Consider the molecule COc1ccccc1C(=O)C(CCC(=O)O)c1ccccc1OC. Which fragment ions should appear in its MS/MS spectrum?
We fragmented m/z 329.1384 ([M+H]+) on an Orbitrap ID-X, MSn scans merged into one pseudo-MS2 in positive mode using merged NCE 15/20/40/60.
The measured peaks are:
91.0541 : 27 "C7H7+", 115.0542 : 15 "C9H7+", 131.0491 : 12 "C9H7O+", 135.0439 : 26 "C8H7O2+", 147.0804 : 31 "C10H11O+", 175.0754 : 37 "C11H11O2+", 189.0699 : 16 "C15H9+", 207.0806 : 25 "C15H11O+", 218.0727 : 15 "C16H10O+", 250.0989 : 53 "C17H14O2+", 265.1224 : 100 "C18H17O2+", 311.1276 : 15 "C19H19O4+"
